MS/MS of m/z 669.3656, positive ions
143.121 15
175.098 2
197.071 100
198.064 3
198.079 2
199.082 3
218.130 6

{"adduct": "[2M+H]+", "formula": "C20H22N4O", "smiles": "CC(=O)Nc1ccc(CNCCc2ccc(-n3cccn3)cc2)cc1", "instrument": "Bruker timsTOF Pro 2", "collision_energy": "60 eV", "ccs": "261.7"}
